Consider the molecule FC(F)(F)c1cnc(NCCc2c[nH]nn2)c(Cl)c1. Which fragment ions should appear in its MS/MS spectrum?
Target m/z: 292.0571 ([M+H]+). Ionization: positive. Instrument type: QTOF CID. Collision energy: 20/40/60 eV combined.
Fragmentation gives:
68.0504 10
126.0154 5 C6H2F2N+
141.0265 9 C6H3F2N2+
146.0217 10 C6H3F3N+
159.9765 12 C6HClF2N+
173.0326 5 C7H4F3N2+
177.0032 4 C6H4ClF2N2+
179.9827 27 C6H2ClF3N+
181.9984 5 C6H4ClF3N+
185.0449 7
191.0419 4
197.0093 25 C6H5ClF3N2+
209.0093 100 C7H5ClF3N2+
212.0559 4
244.0456 7
247.0251 36
264.0518 21
292.0579 40 C10H10ClF3N5+
Collision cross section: 158.2
